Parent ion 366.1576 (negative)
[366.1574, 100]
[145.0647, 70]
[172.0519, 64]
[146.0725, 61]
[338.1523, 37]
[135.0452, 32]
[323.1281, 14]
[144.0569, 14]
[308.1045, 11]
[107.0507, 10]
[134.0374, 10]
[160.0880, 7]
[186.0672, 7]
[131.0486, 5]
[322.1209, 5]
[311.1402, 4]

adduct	[M-H]-
neutral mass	367.1644
candidate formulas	C16H30FNO3S2 (-0.6 ppm), C19H21N5O3 (+1.2 ppm), C11H22F5N5O3 (+1.6 ppm); 58 CHNOPSFCl formulas within 10 ppm
formula	C19H21N5O3
rdbe	12
smiles	COc1ccc(CCC(=O)Nc2cc(-n3cnnn3)ccc2C)cc1OC
instrument	Bruker timsTOF Pro 2
collision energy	stepped 20/40/60 eV
ccs	189.6
